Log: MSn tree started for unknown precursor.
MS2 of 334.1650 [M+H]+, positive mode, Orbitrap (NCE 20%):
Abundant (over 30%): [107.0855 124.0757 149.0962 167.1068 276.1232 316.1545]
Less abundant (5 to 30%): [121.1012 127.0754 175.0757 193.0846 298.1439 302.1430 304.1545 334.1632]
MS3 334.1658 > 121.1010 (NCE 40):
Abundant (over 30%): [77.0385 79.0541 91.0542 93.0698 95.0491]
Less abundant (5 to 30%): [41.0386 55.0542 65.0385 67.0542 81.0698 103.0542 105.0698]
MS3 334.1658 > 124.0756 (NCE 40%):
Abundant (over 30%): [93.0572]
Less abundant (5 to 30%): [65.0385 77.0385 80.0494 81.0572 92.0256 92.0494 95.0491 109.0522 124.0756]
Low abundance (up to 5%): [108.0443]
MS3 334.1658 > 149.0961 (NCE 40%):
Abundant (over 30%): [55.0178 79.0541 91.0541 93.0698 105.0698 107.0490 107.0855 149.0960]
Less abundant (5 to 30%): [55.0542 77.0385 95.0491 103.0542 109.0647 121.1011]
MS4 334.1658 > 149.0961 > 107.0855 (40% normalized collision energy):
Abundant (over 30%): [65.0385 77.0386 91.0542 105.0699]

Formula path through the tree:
C18H24NO5+ -(C9H11NO5)-> C9H13+
C18H24NO5+ -(C11H14O4)-> C7H10NO+
C18H24NO5+ -(C8H11NO4)-> C10H13O+ -(C2H2O)-> C8H11+
FORMULA	C18H23NO5
CLASS	Anilides
NAME	N-(4-methoxyphenyl)-7,7-dimethyl-2-oxo-1,8-dioxaspiro[4.5]decane-4-carboxamide
SMILES	COc1ccc(NC(=O)C2CC(=O)OC23CCOC(C)(C)C3)cc1
